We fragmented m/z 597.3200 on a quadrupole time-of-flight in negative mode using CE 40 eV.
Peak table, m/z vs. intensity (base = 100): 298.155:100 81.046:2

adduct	[2M-H]-
formula	C17H21N3O2
smiles	Cc1cnn(C2CCCN(C(=O)Cc3cccc(O)c3)C2)c1
